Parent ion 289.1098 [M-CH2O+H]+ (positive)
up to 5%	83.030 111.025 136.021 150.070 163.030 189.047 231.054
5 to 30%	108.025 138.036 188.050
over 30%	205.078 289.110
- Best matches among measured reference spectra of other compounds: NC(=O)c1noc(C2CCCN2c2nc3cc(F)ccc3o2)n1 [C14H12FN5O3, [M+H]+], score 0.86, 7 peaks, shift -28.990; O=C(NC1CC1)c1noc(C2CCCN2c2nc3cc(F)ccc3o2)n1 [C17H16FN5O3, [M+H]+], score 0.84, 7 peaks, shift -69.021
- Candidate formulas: C15H15FN4O3 (+0.8 ppm), C12H19ClF4N2O (+2.8 ppm), C12H22ClF3N2S (-4.2 ppm), C12H21F3O4S (+5.7 ppm), C16H24Cl2O2 (-7.1 ppm); 60 CHNOPSFCl formulas within 10 ppm
- Best-fit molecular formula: C15H15FN4O3
- Single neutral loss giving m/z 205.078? C3H4N2O
- Rings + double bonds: 10
- Proposed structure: COC1CC(c2nc(C)no2)N(c2nc3cc(F)ccc3o2)C1
- Instrument: Bruker timsTOF Pro 2
- Energy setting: stepped 20/40/60 eV
- Collision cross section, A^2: 159.8
